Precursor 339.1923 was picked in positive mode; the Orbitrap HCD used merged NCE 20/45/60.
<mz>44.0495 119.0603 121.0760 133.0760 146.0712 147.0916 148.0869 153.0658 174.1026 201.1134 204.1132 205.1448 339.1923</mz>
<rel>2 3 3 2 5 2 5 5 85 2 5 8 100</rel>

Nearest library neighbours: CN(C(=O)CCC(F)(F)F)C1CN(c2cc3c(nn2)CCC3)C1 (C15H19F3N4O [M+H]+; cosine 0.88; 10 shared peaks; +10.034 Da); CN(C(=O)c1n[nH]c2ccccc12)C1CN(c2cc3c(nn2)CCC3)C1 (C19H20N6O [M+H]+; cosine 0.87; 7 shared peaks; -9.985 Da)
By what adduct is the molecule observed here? [M+H]+
Monoisotopic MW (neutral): 338.1855
Write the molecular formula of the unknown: C18H22N6O
Which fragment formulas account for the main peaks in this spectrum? 205.1448 C11H17N4+, 204.1132 C11H14N3O+, 174.1026 C10H12N3+, 148.0869 C8H10N3+, 146.0712 C8H8N3+, 121.0760 C7H9N2+
What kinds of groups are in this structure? amide, pyrazole
Structural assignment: CN(C(=O)c1cc(C2CC2)[nH]n1)C1CN(c2cc3c(nn2)CCC3)C1
What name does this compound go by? N-(1-{5H,6H,7H-cyclopenta[c]pyridazin-3-yl}azetidin-3-yl)-3-cyclopropyl-N-methyl-1H-pyrazole-5-carboxamide
